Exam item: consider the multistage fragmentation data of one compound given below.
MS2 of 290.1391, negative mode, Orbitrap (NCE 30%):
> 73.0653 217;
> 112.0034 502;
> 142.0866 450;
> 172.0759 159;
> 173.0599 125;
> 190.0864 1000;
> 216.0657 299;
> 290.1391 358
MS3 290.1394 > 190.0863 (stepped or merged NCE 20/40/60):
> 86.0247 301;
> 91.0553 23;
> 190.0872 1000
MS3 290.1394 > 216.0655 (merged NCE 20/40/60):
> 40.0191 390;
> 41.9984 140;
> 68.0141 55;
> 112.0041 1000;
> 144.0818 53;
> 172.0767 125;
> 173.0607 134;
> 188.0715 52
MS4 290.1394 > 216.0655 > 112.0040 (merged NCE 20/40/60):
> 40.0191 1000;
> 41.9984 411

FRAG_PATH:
C16H20NO4- -(C5H8O2)-> C11H12NO2-
C16H20NO4- -(C4H10O)-> C12H10NO3- -(C8H8)-> C4H2NO3-
Ion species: [M-H]-
Deduce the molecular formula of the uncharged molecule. C16H21NO4
Annotation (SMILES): CC(C)(C)OC(=O)N1CC(c2ccccc2)CC1C(=O)O
